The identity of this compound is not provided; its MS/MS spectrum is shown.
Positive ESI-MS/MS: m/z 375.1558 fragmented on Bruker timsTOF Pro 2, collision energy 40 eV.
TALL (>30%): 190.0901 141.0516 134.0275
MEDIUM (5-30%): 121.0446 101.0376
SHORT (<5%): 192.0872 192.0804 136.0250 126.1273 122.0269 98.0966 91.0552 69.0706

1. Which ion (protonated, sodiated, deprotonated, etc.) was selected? [M+H]+
2. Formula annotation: C17H24F2N2O3S
3. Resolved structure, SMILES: CCCCC(C(=O)NC(C)c1ccc(F)c(F)c1)N1CCCS1(=O)=O
4. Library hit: N-[1-(3,4-difluorophenyl)ethyl]-2-(1,1-dioxo-1lambda6,2-thiazolidin-2-yl)hexanamide
